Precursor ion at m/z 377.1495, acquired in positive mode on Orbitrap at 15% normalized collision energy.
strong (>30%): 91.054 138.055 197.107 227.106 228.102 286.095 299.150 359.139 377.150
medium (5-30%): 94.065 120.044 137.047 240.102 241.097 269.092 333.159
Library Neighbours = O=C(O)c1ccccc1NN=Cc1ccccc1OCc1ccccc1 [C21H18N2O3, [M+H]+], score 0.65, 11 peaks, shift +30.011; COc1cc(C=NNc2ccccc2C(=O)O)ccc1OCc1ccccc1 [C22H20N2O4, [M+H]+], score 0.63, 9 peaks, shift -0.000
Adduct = [M+H]+
Candidate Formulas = C22H20N2O4 (-0.2 ppm), C14H30ClFN2O2S2 (+0.3 ppm), C15H20N8O2S (-2.0 ppm), C17H29ClN2OS2 (+3.3 ppm); 56 CHNOPSFCl formulas within 5 ppm
Formula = C22H20N2O4
Fragments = 359.139 C22H19N2O3+; 286.095 C15H14N2O4+; 197.107 C13H13N2+; 138.055 C7H8NO2+; 91.054 C7H7+
Smiles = COc1cccc(C=NNc2ccccc2C(=O)O)c1OCc1ccccc1
